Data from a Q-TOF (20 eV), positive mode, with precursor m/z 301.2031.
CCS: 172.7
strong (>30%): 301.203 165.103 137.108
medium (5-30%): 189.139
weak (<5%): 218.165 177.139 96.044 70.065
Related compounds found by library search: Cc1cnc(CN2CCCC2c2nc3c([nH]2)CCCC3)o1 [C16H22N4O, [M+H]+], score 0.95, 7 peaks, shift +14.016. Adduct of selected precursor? [M+H]+. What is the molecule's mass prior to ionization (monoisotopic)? 300.1950. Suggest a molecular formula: C17H24N4O. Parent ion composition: C17H25N4O+. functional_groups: tertiary amine, pyrrolidine, imidazole. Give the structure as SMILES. Cc1cnc(CN2CCCC2c2nc3c(n2C)CCCC3)o1.
